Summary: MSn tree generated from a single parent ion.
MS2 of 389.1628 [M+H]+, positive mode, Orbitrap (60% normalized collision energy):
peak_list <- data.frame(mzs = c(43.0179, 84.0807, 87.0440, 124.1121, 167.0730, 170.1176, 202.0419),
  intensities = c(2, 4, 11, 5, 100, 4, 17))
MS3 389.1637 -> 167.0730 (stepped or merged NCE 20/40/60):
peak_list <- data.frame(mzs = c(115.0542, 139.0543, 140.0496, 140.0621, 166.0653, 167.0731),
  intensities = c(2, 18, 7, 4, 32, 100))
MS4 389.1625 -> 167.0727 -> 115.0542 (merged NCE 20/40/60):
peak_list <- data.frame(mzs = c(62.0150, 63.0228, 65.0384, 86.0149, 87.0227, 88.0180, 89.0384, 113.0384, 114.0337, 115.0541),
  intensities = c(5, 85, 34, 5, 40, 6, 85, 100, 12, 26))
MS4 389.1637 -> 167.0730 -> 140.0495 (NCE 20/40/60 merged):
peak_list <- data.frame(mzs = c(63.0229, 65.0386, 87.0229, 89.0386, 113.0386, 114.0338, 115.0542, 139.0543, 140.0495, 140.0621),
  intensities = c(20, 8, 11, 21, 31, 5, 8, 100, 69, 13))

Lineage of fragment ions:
C21H26ClN2O3+ -(C9H17ClNO3)-> C12H9N+ -(C2H3)-> C10H6N+
- Neutral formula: C21H25ClN2O3
- Class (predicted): Benzene and substituted derivatives / Benzylethers
- Annotation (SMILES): O=C(O)CCCN1CCC(OC(c2ccc(Cl)cc2)c2ccccn2)CC1
- Putative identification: Bepotastine
